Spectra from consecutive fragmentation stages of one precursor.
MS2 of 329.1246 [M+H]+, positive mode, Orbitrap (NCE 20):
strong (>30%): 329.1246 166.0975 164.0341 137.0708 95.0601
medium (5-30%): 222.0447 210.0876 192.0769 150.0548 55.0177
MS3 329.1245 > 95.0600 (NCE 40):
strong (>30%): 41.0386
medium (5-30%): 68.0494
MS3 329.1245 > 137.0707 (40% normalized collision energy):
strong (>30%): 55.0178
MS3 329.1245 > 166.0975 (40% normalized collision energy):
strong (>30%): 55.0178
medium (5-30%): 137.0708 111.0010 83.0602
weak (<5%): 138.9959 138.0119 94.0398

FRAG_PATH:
C16H17N4O4+ -(C11H10N2O4)-> C5H7N2+
C16H17N4O4+ -(C9H8N2O3)-> C7H9N2O+
C16H17N4O4+ -(C8H5NO3)-> C8H12N3O+
Formula: C16H16N4O4
Smiles: O=C(Nc1ccc2c(c1)OCO2)N1CC(c2nc(C3CC3)no2)C1
